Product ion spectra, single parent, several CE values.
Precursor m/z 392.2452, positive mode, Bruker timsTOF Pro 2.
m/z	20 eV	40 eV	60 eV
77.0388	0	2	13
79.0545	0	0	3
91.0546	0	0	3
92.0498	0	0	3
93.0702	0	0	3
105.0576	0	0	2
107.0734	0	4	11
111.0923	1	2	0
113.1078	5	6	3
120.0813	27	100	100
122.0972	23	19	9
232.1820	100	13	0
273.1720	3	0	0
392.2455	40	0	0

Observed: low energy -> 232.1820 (C14H22N3+) base peak; high energy -> 120.0813 (C8H10N+) base peak.
Question: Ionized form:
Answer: [M+H]+
Question: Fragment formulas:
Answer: 232.1820 C14H22N3+, 122.0972 C8H12N+, 120.0813 C8H10N+, 107.0734 C7H9N+, 77.0388 C6H5+
Question: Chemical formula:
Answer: C23H29N5O
Question: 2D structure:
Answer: Cc1ccc(-c2noc(C(C)N3CCN(Cc4ccc(C)nc4C)CC3)n2)cc1
